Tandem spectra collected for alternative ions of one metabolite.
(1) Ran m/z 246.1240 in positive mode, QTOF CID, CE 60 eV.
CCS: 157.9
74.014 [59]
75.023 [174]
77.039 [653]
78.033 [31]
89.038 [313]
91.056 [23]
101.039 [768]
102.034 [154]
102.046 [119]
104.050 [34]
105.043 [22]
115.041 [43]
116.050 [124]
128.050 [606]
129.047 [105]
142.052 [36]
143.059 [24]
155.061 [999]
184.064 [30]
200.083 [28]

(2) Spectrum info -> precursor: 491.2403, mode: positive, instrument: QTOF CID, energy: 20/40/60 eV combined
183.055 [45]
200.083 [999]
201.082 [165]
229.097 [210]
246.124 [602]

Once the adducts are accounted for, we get 245.1167 from 246.1240 as [M+H]+, 245.1165 from 491.2403 as [2M+H]+.
Formula	C13H15N3O2
Fragments	from the [M+H]+ precursor, 155.061 C10H7N2+; 128.050 C9H6N+; 89.038 C7H5+; 77.039 C6H5+; 75.023 C6H3+
Smiles	CCOC(=O)c1ccn(-c2cccc(CN)c2)n1
